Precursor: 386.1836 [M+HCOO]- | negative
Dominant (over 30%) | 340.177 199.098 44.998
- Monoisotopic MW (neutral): 341.1852
- Give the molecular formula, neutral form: C18H23N5O2
- Interpreted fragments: 340.177 C18H22N5O2-
- Which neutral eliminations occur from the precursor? CH2O2 (formic acid from the adduct) to 340.177
- Annotation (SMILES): O=C(NC1CCC(O)CC1)N1CCn2c(nnc2-c2ccccc2)C1
- MS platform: Orbitrap ID-X
- Collision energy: NCE 20
